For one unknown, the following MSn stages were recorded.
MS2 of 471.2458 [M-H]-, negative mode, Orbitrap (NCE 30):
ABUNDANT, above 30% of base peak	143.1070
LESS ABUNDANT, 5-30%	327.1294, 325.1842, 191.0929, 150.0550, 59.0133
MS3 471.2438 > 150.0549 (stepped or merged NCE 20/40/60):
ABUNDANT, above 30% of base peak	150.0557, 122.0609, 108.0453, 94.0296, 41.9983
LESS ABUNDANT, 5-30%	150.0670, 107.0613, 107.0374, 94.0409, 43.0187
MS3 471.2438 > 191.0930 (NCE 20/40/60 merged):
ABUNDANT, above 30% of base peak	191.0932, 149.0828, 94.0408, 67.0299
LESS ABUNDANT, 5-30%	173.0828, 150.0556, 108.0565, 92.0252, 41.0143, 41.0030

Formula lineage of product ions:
C21H35N4O8- -(C15H29O7)-> C6H6N4O-
C21H35N4O8- -(C13H20N4O3)-> C8H15O5-
Predicted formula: C21H36N4O8. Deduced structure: CCCCCCCC(=O)OCC(O)C(OC)C1OC(C(=O)O)=CC(N=C(N)N)C1NC(C)=O. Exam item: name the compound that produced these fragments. Laninamivir octanoate.
